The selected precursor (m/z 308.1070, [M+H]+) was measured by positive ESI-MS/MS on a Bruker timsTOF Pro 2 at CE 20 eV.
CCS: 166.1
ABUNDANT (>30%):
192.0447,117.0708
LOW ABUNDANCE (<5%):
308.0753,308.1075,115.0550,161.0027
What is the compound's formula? C14H17N3O3S. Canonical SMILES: Cc1onc(N)c1S(=O)(=O)N(C)C1CCc2ccccc21.
